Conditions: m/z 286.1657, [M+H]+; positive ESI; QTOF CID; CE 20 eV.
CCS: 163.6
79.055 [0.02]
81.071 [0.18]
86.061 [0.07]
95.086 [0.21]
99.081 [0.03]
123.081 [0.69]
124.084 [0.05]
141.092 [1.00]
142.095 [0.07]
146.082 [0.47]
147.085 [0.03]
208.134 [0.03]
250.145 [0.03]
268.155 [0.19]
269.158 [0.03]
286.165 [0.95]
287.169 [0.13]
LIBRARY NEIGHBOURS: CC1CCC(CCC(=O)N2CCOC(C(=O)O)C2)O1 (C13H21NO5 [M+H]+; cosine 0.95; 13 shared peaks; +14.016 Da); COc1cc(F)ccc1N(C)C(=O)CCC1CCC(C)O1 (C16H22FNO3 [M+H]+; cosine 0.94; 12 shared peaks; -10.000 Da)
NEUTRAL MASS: 285.1576
CANDIDATE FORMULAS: C15H19N5O (-1.9 ppm), C14H23NO5 (+2.8 ppm), C8H24N5O4P (+6.4 ppm), C15H24FNOS (+7.6 ppm), C13H24N3O2P (-7.7 ppm); 14 CHNOPSFCl formulas within 10 ppm
FORMULA: C14H23NO5
RDBE: 4
SMILES: CC1CCC(CCC(=O)N2CCOCC2CC(=O)O)O1
